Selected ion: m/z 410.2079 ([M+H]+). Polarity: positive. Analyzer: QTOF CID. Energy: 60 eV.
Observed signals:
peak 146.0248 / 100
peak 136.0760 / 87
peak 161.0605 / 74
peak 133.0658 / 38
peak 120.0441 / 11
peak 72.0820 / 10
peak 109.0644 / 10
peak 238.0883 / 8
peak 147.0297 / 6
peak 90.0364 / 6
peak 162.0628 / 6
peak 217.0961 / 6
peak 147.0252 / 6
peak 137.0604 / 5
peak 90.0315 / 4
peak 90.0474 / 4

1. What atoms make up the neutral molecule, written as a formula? C23H27N3O4
2. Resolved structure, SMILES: COc1ccc(C(CC(=O)Nc2ccccc2C(=O)N2CCCC2)NC(C)=O)cc1
